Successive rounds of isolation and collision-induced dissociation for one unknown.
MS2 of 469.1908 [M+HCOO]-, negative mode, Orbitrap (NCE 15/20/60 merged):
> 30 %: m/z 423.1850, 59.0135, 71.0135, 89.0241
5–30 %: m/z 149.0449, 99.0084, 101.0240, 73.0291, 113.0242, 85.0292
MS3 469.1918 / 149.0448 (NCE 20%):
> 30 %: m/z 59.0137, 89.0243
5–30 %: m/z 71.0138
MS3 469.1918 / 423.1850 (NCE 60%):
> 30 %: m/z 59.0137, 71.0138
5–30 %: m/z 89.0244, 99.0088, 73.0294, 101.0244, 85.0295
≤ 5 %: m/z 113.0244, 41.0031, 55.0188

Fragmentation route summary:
C19H33O13-, minus C14H24O8 gives C5H9O5-
C19H33O13-, minus CH2O2 gives C18H31O11-
{"formula": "C18H32O11", "smiles": "CC(=CCOC1OC(COC2OCC(O)(CO)C2O)C(O)C(O)C1O)C(C)(C)O"}
